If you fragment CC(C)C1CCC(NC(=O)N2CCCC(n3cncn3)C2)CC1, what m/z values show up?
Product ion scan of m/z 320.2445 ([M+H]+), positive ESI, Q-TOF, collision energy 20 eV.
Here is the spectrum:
strong (>30%): 84.082 153.114 251.212 320.245
medium (5-30%): 179.094
weak (<5%): 196.120
CCS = 184.0
